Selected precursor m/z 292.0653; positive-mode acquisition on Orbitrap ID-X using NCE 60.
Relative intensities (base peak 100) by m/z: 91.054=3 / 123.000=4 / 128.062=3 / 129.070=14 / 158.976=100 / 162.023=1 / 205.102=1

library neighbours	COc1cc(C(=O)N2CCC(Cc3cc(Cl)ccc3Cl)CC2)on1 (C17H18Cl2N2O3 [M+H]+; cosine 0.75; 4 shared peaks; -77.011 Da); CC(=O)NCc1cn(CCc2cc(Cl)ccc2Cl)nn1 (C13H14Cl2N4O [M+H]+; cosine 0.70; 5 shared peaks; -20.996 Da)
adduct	[M+H]+
neutral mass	291.0582
candidate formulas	C16H15Cl2N (-0.5 ppm), C15H9N5S (+0.5 ppm), C6H13Cl2F2N7 (+0.9 ppm), C6H15ClFN5O3S (+4.1 ppm); 23 CHNOPSFCl formulas within 5 ppm
formula	C16H15Cl2N
fragments	158.976 C7H5Cl2+; 129.070 C10H9+; 123.000 C7H4Cl+
name	Dasotraline
smiles	NC1CCC(c2ccc(Cl)c(Cl)c2)c2ccccc21
